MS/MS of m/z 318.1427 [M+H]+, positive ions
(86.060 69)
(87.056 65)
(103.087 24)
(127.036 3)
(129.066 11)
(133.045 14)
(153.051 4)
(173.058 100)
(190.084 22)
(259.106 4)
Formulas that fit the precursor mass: C14H18F3N3O2 (+1.0 ppm), C10H20N7O3P (-3.5 ppm), C11H20ClN7O2 (-4.0 ppm), C10H25Cl2N5O2 (-9.8 ppm); 39 CHNOPSFCl formulas within 10 ppm
Give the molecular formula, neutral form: C14H18F3N3O2
Which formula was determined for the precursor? C14H19F3N3O2+
Mass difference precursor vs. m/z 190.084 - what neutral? C5H8N2O2
Putative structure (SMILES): CC(=O)NCCNC(=O)NCc1ccc(C(F)(F)F)cc1C
Which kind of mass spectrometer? Bruker timsTOF Pro 2
CE: stepped 20/40/60 eV
CCS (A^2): 173.8
